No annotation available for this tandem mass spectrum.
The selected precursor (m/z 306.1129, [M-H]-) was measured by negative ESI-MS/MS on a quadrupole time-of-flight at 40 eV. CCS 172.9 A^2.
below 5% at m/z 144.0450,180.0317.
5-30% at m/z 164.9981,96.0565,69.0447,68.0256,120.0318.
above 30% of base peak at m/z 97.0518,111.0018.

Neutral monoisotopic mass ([M-H]-): 306.1129 + 1.0073 = 307.1202 Da
Neutral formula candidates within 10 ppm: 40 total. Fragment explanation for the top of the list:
C11H21N3O5S 0.0 ppm, 98%
C14H18ClN5O +0.6 ppm, 98%
C13H18N5O2P +1.2 ppm, 98%
Although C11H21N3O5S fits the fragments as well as C14H18ClN5O does, the formula is C14H18ClN5O (+0.6 ppm, RDBE 8).
MS2 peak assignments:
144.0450 C9H6NO-, loss of C5H11ClN4
120.0318 C4H2N5-, loss of C10H15ClO
111.0018 C6H4Cl-, loss of C8H13N5O
97.0518 C3H5N4-, loss of C11H12ClNO
96.0565 C4H6N3-, loss of C10H11ClN2O
69.0447 C3H5N2-, loss of C11H12ClN3O
68.0256 C2H2N3-, loss of C12H15ClN2O
Bond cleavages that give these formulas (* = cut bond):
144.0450 *C(=O)NC(C)c1ccc(*)cc1
111.0018 *c1ccc(Cl)cc1
97.0518 *NCc1ncnn1*
96.0565 *c1ncnn1CC
Everything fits 1-[(1R)-1-(4-chlorophenyl)ethyl]-3-[(1-ethyl-1H-1,2,4-triazol-5-yl)methyl]urea, C14H18ClN5O, SMILES CCn1ncnc1CNC(=O)NC(C)c1ccc(Cl)cc1.
This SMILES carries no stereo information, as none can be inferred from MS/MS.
